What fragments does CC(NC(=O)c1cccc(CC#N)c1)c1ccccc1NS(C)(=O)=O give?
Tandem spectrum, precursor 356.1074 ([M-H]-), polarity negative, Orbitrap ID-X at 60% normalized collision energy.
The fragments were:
# high, >30%
41.998 [CNO-]
# mid, 5-30%
63.962 [O2S-], 76.970 [CHO2S-], 78.986 [CH3O2S-], 116.051 [C8H6N-], 118.066 [C8H8N-], 159.056 [C9H7N2O-], 196.044 [C9H10NO2S-]
